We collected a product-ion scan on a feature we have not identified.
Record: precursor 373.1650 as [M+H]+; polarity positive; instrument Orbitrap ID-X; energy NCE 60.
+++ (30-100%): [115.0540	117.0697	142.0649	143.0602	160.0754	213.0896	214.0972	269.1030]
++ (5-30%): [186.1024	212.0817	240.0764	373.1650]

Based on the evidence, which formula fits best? C22H20N4O2. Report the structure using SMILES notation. Cc1ccc2nc3c(cc(C(=O)N4CCc5ccccc5C4)n3C)c(=O)n2c1.
